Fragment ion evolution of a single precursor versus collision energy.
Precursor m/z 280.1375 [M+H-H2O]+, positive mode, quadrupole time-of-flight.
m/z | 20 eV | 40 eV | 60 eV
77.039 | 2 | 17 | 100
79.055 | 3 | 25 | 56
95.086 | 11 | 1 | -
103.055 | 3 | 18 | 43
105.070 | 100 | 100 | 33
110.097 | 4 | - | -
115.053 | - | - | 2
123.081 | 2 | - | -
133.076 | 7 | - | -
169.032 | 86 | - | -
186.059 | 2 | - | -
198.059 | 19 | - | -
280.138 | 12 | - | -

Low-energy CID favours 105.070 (C8H9+), whereas high-energy CID favours 77.039 (C6H5+).
Question: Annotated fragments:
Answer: 198.059 C9H12NO2S+; 169.032 C8H9O2S+; 105.070 C8H9+; 103.055 C8H7+; 95.086 C7H11+; 79.055 C6H7+; 77.039 C6H5+
Question: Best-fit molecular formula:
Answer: C15H23NO3S
Question: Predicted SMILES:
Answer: Cc1ccc(S(=O)(=O)NC2CCCCCC2O)c(C)c1
